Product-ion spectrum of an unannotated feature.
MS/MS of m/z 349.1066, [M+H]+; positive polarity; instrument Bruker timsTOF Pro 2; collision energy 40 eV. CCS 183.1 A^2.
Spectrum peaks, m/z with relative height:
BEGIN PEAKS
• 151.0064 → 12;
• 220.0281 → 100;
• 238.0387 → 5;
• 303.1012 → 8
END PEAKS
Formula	C16H17ClN4O3
Groups	carboxylic acid; amide; benzene ring; piperidine; aryl chloride
Smiles	Cc1nc(C(=O)N2CCCCC2C(=O)O)nn1-c1ccc(Cl)cc1
